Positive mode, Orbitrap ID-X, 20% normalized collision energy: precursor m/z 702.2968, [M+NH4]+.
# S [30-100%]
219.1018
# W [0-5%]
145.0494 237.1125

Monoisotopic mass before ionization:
684.2629
Empirical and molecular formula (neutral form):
C32H44O16
Fragment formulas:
237.1125 C13H17O4+; 219.1018 C13H15O3+
RDB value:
11
What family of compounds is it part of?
Lignans, neolignans and related compounds > Lignan glycosides
Anyone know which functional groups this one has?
alcohol, methoxy, glycoside, benzene ring
Any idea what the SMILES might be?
COc1cc(CC2COC(c3ccc(OC4OC(CO)C(O)C(O)C4O)c(OC)c3)C2CO)ccc1OC1OC(CO)C(O)C(O)C1O
Compound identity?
Clemastanin B
